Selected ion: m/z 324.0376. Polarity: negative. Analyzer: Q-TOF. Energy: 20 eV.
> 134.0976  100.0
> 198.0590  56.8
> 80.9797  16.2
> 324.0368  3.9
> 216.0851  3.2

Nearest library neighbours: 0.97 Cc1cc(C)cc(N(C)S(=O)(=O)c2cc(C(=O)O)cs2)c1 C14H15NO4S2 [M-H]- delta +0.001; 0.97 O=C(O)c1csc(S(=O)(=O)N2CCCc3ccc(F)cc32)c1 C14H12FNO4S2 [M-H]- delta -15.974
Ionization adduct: [M-H]-
Neutral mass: 325.0442
Formulas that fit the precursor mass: C6H15Cl2F2N7S (-1.8 ppm), C14H15NO4S2 (+1.9 ppm), C7H10ClF2N9S (+3.8 ppm), C9H16ClN5O2S2 (+4.6 ppm), C7H15F3N3O4PS (-7.5 ppm); 84 CHNOPSFCl formulas within 10 ppm
Which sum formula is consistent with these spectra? C14H15NO4S2
Top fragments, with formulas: 198.0590 C9H12NO2S-; 134.0976 C9H12N-; 80.9797 C4HS-
Please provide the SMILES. O=C(O)c1csc(S(=O)(=O)N(C)c2cccc(C)c2C)c1
